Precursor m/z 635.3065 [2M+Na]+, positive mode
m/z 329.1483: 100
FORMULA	C16H22N2O4
INSTRUMENT	Bruker timsTOF Pro 2
COLLISION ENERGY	20 eV
CCS	242.0
